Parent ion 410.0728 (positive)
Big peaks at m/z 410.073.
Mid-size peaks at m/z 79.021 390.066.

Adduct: [M+H]+
Formula: C14H15F3N3O6P
Name: Fanapanel
Smiles: O=c1[nH]c2cc(C(F)(F)F)c(N3CCOCC3)cc2n(CP(=O)(O)O)c1=O
Instrument: Orbitrap ID-X
Collision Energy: NCE 20
